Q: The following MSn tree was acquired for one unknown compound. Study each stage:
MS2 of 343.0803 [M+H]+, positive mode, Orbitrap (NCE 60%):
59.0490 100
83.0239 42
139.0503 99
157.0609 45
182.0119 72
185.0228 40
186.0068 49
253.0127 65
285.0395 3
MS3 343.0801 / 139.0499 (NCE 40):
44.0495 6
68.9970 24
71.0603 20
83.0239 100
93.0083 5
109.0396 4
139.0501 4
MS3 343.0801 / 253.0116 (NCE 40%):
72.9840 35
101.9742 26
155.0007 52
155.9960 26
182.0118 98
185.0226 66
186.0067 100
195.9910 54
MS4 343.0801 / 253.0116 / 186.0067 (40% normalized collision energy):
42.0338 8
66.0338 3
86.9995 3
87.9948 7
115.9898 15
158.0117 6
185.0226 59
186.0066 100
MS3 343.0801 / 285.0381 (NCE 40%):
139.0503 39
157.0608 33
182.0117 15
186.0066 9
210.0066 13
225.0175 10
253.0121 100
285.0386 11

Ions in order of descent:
C13H16ClN4O5+, minus C7H9ClN2O3 gives C6H7N2O2+
C13H16ClN4O5+, minus C4H10O2 gives C9H6ClN4O3+
C13H16ClN4O5+, minus C3H6O gives C10H10ClN4O4+
1. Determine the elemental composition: C13H15ClN4O5
2. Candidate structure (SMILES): COCCOc1cnn(-c2nc(OC)cc(OC)n2)c(=O)c1Cl
